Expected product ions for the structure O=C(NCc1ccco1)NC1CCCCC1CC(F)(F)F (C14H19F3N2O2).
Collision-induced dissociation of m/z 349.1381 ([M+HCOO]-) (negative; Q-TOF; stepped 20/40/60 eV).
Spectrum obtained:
Abundant (>30%) at m/z 140.0880 [C8H11FN-]; 283.1269 [C14H17F2N2O2-].
Less abundant (5-30%) at m/z 162.0785; 243.1133 [C14H15N2O2-]; 263.1201 [C14H16FN2O2-]; 303.1319 [C14H18F3N2O2-]; 349.1383.
Low abundance (<5%) at m/z 119.0253 [C6H3N2O-]; 163.0897; 284.1253.
Collision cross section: 188.7
